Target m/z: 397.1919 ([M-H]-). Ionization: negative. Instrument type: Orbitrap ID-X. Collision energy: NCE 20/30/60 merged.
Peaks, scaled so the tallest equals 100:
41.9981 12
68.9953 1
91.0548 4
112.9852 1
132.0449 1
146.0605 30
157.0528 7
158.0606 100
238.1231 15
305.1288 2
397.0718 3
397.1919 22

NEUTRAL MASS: 398.1994
PRECURSOR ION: C26H25N2O2-
FRAGMENTS: 238.1231 C16H16NO-, 158.0606 C10H8NO-, 157.0528 C10H7NO-, 146.0605 C9H8NO-, 91.0548 C7H7-, 41.9981 CNO-
DIAGNOSTIC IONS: 41.9981 = cyanate
FORMULA: C26H26N2O2
RDBE: 15
GROUPS: amide, lactam, benzene ring
SMILES: CC(NC(=O)C(Cc1ccccc1)Cc1ccccc1)c1ccc2c(c1)CC(=O)N2
